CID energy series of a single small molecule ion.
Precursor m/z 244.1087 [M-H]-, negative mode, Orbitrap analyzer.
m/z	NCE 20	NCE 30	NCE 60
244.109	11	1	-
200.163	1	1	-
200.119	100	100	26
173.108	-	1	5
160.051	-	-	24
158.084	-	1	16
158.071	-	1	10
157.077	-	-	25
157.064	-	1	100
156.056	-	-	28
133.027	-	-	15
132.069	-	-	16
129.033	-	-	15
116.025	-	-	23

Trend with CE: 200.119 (C12H14N3-) dominant early, 157.064 (C9H7N3-) dominant late.
fragments: 200.119 C12H14N3-; 160.051 C8H6N3O-; 158.084 C10H10N2-; 157.077 C10H9N2-; 157.064 C9H7N3-; 156.056 C9H6N3-; 133.027 C6H3N3O-; 129.033 C7H3N3-
formula: C13H15N3O2
smiles: CC(C)n1ncc2c(C(=O)O)cc(C3CC3)nc21
